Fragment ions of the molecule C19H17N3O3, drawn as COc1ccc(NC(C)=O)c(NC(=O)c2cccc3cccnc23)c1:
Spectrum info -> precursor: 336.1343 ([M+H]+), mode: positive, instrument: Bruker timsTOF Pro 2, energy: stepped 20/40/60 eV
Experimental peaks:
High [above 30% of base peak]: 156.045 [C10H6NO+], 128.050 [C9H6N+], 276.113 [C17H14N3O+]
Mid [5-30%]: 336.135 [C19H18N3O3+], 261.090, 101.039
Low [below 5%]: 233.094, 318.124 [C19H16N3O2+], 163.087 [C9H11N2O+]
CCS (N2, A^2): 179.3
